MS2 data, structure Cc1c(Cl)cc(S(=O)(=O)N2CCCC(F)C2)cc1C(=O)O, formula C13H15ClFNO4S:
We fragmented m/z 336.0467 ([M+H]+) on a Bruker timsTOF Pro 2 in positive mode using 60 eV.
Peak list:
70.0654 2 C4H8N+
77.0388 95 C6H5+
80.0496 3 C5H6N+
82.0651 13 C5H8N+
88.0556 2 C4H7FN+
102.0720 100 C5H9FN+
105.0349 2
113.0162 19
141.0103 3 C7H6ClO+
169.0056 9 C8H6ClO2+
Ion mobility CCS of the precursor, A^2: 170.8
